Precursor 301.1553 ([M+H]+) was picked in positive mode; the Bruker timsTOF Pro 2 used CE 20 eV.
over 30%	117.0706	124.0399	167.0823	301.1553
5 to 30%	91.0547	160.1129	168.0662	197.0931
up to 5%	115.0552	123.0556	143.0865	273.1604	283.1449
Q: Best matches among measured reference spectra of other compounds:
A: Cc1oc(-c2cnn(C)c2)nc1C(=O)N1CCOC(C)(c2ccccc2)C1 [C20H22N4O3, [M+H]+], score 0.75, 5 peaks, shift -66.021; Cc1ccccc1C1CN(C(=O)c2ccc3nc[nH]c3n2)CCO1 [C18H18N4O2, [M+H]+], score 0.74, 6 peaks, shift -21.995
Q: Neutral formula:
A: C17H20N2O3
Q: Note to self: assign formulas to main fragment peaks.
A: 197.0931 C9H13N2O3+; 168.0662 C8H10NO3+; 167.0823 C8H11N2O2+; 160.1129 C11H14N+; 124.0399 C6H6NO2+; 117.0706 C9H9+; 91.0547 C7H7+
Q: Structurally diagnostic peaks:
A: 91.0547 = benzyl/tropylium
Q: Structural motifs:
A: amide, benzene ring, morpholine
Q: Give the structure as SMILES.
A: CCc1ocnc1C(=O)N1CCOC(Cc2ccccc2)C1
